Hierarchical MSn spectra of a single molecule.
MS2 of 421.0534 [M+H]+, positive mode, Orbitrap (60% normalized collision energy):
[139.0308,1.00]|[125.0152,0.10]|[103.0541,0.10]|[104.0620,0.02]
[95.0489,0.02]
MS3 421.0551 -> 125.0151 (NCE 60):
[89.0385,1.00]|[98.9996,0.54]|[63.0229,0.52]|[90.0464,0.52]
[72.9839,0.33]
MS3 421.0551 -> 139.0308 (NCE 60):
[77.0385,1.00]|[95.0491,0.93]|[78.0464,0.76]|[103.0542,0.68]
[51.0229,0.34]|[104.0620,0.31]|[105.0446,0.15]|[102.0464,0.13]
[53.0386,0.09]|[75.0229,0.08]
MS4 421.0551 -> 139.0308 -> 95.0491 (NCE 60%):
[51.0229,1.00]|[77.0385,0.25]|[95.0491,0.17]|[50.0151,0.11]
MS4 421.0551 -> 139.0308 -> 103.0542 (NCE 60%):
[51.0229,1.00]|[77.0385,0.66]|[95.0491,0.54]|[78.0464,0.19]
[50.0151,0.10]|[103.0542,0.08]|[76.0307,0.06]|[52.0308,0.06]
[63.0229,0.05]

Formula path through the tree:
C20H19Cl2N2O2S+ -(C13H13ClN2O2S)-> C7H6Cl+
C20H19Cl2N2O2S+ -(C12H11ClN2O2S)-> C8H8Cl+ -(ClH)-> C8H7+
{"formula": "C20H18Cl2N2O2S", "smiles": "c1(Cl)ccc(CN(Cc2ccc([N+](=O)[O-])s2)Cc2ccc(Cl)cc2C)cc1"}
